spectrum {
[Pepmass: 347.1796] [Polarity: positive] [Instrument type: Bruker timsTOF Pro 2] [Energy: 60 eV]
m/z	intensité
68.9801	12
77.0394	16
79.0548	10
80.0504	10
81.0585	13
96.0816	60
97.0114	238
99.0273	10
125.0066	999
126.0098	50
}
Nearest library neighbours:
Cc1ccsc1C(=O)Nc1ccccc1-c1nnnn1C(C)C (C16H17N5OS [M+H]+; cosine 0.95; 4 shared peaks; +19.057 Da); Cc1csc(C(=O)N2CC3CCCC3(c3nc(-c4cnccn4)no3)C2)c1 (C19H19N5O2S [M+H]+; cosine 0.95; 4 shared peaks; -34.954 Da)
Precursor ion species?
[M+H]+
Neutral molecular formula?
C19H26N2O2S
Key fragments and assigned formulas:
125.0066 C6H5OS+; 97.0114 C5H5S+; 96.0816 C6H10N+
In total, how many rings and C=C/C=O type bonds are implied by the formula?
8
Inferred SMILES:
Cc1cc(C(=O)NC2CC3CN(C(=O)CC4CC4(C)C)CC32)cs1
